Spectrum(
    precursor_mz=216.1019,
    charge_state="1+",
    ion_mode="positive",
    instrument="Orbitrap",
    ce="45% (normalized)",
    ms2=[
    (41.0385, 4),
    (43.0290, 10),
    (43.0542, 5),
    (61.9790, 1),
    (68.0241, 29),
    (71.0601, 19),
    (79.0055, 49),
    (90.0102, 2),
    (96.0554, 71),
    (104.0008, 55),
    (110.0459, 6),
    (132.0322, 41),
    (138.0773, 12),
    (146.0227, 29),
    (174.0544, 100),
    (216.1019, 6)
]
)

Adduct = [M+H]+
Formula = C8H14ClN5
Smiles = C(C)(C)Nc1nc(Cl)nc(NCC)n1
Name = atrazine
